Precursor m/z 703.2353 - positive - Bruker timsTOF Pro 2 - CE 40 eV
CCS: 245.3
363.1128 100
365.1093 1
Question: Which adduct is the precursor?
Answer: [2M+Na]+
Question: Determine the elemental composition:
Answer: C19H17FN2O3
